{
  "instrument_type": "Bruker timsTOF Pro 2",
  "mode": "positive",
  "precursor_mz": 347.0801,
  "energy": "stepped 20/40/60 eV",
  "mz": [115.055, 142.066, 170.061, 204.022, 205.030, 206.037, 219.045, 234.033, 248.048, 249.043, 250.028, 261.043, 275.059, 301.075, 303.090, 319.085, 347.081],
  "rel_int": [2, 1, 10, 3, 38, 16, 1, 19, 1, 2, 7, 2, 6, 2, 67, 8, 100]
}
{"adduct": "[M+H]+", "formula": "C17H15ClN2O4", "smiles": "O=C(O)C1CCCN1C(=O)c1ccc(Oc2ccncc2)c(Cl)c1"}
